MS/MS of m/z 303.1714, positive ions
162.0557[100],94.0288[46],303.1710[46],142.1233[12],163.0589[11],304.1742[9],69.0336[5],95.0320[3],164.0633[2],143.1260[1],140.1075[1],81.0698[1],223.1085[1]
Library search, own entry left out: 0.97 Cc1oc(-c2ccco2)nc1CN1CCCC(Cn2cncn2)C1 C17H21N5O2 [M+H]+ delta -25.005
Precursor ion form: [M+H]+
Possible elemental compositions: C17H22N2O3 (+3.6 ppm), C12H23ClN6O (+6.4 ppm), C14H26N2O3S (-7.6 ppm), C17H25ClF2 (+9.4 ppm); 23 CHNOPSFCl formulas within 10 ppm
Which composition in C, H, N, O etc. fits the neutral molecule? C17H22N2O3
Fragmentation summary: 162.0557 C9H8NO2+, 142.1233 C8H16NO+, 94.0288 C5H4NO+
What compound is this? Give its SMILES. Cc1oc(-c2ccco2)nc1CN1CCOC2(CCCC2)C1
Instrument: Bruker timsTOF Pro 2
Energy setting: 20/40/60 eV combined
Collision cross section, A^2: 172.2
